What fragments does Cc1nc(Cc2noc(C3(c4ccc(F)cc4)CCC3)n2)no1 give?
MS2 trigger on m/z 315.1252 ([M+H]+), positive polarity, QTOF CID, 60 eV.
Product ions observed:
74.0154 <3%>, 75.0234 <6%> <C6H3+>, 83.0296 <9%>, 95.0296 <5%> <C6H4F+>, 101.0393 <58%>, 109.0455 <77%> <C7H6F+>, 115.0550 <13%>, 121.0455 <100%> <C8H6F+>, 122.0409 <2%>, 127.0556 <5%>, 128.0626 <5%>, 129.0456 <5%>, 133.0462 <17%> <C9H6F+>, 135.0579 <11%>, 146.0536 <6%>, 147.0614 <3%> <C10H8F+>, 148.0571 <4%>, 149.0767 <6%> <C10H10F+>
